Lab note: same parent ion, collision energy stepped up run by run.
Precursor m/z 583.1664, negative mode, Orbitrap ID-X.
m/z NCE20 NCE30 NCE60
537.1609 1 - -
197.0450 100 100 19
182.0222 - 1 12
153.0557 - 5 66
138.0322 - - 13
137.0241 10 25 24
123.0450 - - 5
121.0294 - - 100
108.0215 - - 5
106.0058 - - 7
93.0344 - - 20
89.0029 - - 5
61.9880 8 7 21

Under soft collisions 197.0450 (C9H9O5-) leads; under hard collisions 121.0294 (C7H5O2-) leads.
{"adduct": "[M-H]-", "fragments": "197.0450 C9H9O5-; 182.0222 C8H6O5-; 153.0557 C8H9O3-; 138.0322 C7H6O3-; 137.0241 C7H5O3-; 121.0294 C7H5O2-; 93.0344 C6H5O-", "formula": "C26H32O15", "class": "Hydrolyzable tannins", "smiles": "COc1cc(C(=O)OCC2(O)COC(OC3C(Oc4ccc(O)cc4)OC(CO)C(O)C3O)C2O)cc(OC)c1O", "name": "Seguinoside F"}
